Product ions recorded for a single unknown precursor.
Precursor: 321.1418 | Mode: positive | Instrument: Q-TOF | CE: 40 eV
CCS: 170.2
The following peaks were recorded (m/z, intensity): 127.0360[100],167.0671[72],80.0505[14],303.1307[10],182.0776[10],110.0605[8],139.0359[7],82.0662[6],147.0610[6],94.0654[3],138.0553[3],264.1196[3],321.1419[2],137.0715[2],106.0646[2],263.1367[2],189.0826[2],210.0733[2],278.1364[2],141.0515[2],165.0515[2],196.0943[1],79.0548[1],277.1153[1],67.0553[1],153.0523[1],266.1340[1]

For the [M+H]+ case the neutral comes to 321.1418 - 1.0073 = 320.1345 Da.
Candidate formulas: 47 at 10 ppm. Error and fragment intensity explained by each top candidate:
C14H19F3N2O3 -0.8 ppm, 91%
C12H24N4O2S2 +1.4 ppm, 89%
C17H18F2N2O2 +2.8 ppm, 96%
C11H20N4O7 +4.1 ppm, 88%
C10H15F3N8O +7.6 ppm, 95%
C17H18F2N2O2 (+2.8 ppm, RDBE 9) gives the best fit to the product ions.
Main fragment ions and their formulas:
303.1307 C17H17F2N2O+, loss of water (H2O)
182.0776 C10H10F2N+, loss of C7H9NO2
167.0671 C10H9F2+, loss of C7H10N2O2
127.0360 C7H5F2+, loss of C10H14N2O2
110.0605 C6H8NO+, loss of C11H11F2NO
Product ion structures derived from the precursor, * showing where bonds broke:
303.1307 *CCC(C#N)(CC*)C(=O)N1CCC(c2c(F)cccc2F)C1
182.0776 *N1CCC(c2c(F)cccc2F)C1
167.0671 *CCC(C*)c1c(F)cccc1F
127.0360 *C(*)c1c(F)cccc1F
Identified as C1(C#N)(C(=O)N2CCC(c3c(F)cccc3F)C2)CCOCC1 (molecular formula C17H18F2N2O2).
